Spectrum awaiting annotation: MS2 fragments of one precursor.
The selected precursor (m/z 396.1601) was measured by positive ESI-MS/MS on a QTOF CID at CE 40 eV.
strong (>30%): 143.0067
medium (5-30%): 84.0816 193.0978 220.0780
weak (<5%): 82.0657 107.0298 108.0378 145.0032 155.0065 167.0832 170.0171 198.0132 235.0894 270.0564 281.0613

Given [M+H]+, one obtains M = 396.1601 - 1.0073 = 395.1528 Da.
Formula: C18H23ClFN5O2, +1.0 ppm, RDBE 9 (one of 114 candidates at 10 ppm).
Interpreting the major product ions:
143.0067 C7H5ClF+, loss of C11H19N5O2
84.0816 C5H10N+, loss of C13H14ClFN4O2; tetrahydropyridinium (piperidine type)
82.0657 C5H8N+, loss of C13H16ClFN4O2
The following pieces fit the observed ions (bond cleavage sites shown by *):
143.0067 *Cc1ccc(F)cc1Cl
84.0816 *C1CCNCC1
82.0657 *C1CCNCC1
Everything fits c1c(F)ccc(CN(CCOC)C(=O)c2cn(C3CCNCC3)nn2)c1Cl, a C18H23ClFN5O2 molecule.
Isomers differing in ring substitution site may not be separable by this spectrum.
